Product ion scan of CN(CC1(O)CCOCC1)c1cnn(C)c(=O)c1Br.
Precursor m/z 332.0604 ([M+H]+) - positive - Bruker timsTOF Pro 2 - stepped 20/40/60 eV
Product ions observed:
strong (>30%): 217.9928 332.0610
medium (5-30%): 97.0653 152.0823 215.9776 234.1240 314.0501
weak (<5%): 79.0545 109.0400 110.0480 136.0507 138.0663 163.0634 174.9632 190.0979 191.0959 204.1135 229.9928
CCS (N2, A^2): 162.1
